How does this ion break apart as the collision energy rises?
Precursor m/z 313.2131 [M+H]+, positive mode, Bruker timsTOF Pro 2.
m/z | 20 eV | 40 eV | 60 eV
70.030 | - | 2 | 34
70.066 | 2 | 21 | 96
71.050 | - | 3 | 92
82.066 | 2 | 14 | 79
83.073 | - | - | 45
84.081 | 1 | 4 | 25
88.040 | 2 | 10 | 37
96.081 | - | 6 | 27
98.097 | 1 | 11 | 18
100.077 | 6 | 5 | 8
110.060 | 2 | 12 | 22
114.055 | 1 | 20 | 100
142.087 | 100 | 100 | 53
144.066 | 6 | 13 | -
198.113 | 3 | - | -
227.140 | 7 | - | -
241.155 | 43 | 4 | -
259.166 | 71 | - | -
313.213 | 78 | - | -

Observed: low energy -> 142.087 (C7H12NO2+) base peak; high energy -> 114.055 (C5H8NO2+) base peak.
Label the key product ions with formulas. 259.166 C12H23N2O4+; 241.155 C12H21N2O3+; 144.066 C6H10NO3+; 142.087 C7H12NO2+; 114.055 C5H8NO2+; 110.060 C6H8NO+; 98.097 C6H12N+; 96.081 C6H10N+. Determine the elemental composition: C16H28N2O4. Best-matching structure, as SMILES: COC1CCN(C(=O)N2CCOC(COCC3CC3)C2)CC1.
